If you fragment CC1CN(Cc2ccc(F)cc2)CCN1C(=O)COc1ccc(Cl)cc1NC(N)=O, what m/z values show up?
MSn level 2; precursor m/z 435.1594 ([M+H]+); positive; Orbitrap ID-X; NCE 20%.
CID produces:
strong (>30%): 109.0448 [C7H6F+] 209.1451 [C12H18FN2+] 418.1329 [C21H22ClFN3O3+]
medium (5-30%): 374.1430 [C20H22ClFN3O+]
weak (<5%): 101.1073 [C5H13N2+] 140.0945 [C7H12N2O+] 308.0796 [C14H15ClN3O3+]
